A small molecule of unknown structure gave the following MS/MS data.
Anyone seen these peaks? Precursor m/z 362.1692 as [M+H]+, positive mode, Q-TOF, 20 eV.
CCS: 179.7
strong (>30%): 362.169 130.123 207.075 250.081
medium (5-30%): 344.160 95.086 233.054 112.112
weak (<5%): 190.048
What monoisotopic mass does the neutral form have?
361.1613
Formula, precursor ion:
C16H23F3N3O3+
Which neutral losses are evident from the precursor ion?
H2O (water) to 344.160
Suggest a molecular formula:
C16H22F3N3O3
What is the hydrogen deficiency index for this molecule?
6
Functional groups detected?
alcohol; urea; pyridine; trifluoromethyl
Canonical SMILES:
O=C(NCc1ccnc(OCC(F)(F)F)c1)NC1CCCCC1CO
